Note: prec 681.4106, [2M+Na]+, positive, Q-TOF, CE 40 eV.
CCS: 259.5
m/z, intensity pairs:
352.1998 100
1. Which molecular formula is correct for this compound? C19H27N3O2
